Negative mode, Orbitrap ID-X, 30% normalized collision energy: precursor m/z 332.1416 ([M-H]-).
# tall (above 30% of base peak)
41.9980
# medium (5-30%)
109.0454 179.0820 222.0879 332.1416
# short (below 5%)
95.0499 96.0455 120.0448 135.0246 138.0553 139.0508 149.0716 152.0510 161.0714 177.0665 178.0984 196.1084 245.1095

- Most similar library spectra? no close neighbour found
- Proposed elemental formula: C17H20FN3O3
- Which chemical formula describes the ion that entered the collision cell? C17H19FN3O3-
- Give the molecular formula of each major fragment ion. 222.0879 C10H12N3O3-, 109.0454 C7H6F-, 41.9980 CNO-
- Structure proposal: Cc1noc(C2CC(O)C(CNC(=O)Cc3ccc(F)cc3)C2)n1
